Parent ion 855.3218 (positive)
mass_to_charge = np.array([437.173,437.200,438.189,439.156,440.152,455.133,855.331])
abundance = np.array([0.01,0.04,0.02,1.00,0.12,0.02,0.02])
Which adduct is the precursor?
[2M+Na]+
What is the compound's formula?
C24H24N4OS
Exercise: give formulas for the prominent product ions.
439.156 C24H24N4NaOS+
Instrument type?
Bruker timsTOF Pro 2
Collision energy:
20 eV
CCS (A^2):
270.7
